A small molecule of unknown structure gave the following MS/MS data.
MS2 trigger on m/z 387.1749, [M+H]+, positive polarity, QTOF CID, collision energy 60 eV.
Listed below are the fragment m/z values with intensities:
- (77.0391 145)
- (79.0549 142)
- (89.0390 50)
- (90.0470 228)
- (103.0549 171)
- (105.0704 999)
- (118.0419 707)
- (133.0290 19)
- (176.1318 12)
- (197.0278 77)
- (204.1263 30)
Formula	C21H26N2O3S
Smiles	CC(c1ccccc1)N1CCC(NC(=O)c2ccc(CS(C)(=O)=O)cc2)C1
Name	4-(methanesulfonylmethyl)-N-[1-(1-phenylethyl)pyrrolidin-3-yl]benzamide
